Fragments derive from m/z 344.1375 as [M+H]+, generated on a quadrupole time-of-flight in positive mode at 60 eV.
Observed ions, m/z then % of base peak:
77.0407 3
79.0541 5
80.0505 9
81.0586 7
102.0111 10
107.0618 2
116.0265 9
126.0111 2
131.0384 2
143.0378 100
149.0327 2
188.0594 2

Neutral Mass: 343.1299
Fragments: 143.0378 C6H8ClN2+, 81.0586 C5H7N+, 80.0505 C5H6N+
Formula: C15H22ClN3O4
Smiles: Cc1nn(CC(=O)N(CCC(=O)O)C2CCOCC2)c(C)c1Cl
